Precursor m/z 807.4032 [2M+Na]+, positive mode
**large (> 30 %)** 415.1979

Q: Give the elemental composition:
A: C20H24N8O
Q: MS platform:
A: Bruker timsTOF Pro 2
Q: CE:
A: 40 eV
Q: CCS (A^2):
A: 276.4
